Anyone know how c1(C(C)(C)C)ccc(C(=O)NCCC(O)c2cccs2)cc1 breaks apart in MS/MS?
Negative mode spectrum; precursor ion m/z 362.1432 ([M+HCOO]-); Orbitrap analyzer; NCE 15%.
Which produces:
{44.998, 100}
{316.137, 70} C18H22NO2S-
{176.107, 12} C11H14NO-
{232.133, 5} C14H18NO2-
{362.142, 2}
